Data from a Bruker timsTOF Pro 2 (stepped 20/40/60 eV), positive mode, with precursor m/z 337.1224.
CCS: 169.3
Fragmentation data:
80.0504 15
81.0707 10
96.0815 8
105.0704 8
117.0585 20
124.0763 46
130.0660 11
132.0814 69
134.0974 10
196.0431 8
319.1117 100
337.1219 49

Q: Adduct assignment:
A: [M+H]+
Q: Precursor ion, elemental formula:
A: C16H21N2O4S+
Q: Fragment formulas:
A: 319.1117 C16H19N2O3S+; 132.0814 C9H10N+; 124.0763 C7H10NO+; 117.0585 C8H7N+; 80.0504 C5H6N+
Q: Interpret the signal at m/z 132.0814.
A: C9H10N+
Q: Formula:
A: C16H20N2O4S
Q: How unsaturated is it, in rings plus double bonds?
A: 8
Q: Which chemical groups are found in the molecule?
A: carboxylic acid, sulfonamide, benzene ring, pyrrolidine
Q: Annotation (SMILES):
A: O=C(O)C1CC2CCC1N2S(=O)(=O)N1CCc2ccccc2C1
